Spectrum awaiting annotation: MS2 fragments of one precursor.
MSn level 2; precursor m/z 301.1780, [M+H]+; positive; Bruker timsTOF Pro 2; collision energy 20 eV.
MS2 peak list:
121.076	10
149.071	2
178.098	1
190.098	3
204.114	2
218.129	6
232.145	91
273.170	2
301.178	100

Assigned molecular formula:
C15H20N6O
Please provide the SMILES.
CN(C)c1ccnc(C(=O)N2CCCC2Cn2ccnn2)c1
